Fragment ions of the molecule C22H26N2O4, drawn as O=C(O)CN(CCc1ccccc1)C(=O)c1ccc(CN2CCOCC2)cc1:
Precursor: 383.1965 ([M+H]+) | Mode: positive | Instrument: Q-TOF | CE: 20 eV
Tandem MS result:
intense: 204.102 [C12H14NO2+] 296.129 [C18H18NO3+] 383.197 [C22H27N2O4+]
moderate: 181.102 209.097 [C15H13O+]
faint: 134.097 [C9H12N+] 192.066 [C10H10NO3+] 222.113 [C12H16NO3+]
